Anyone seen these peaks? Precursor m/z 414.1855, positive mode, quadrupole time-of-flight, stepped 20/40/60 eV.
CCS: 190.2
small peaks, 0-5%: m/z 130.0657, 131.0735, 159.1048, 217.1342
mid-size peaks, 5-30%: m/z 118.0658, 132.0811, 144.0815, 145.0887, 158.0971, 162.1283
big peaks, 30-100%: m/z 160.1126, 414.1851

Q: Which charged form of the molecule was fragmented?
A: [M+H]+
Q: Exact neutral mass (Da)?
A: 413.1773
Q: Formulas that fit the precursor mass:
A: C19H28FN3O4S (-0.6 ppm), C22H27N3O3S (+2.2 ppm), C18H31F3NO2PS (+4.1 ppm), C18H23N9OS (+8.7 ppm), C19H28ClF4NO2 (+9.1 ppm); 112 CHNOPSFCl formulas within 10 ppm
Q: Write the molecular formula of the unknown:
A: C22H27N3O3S
Q: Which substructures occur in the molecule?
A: amide, aniline nitrogen, sulfonamide, benzene ring
Q: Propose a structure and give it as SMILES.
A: CN(C)c1ccc(C2(C(=O)N3CCN(S(C)(=O)=O)c4ccccc4C3)CC2)cc1
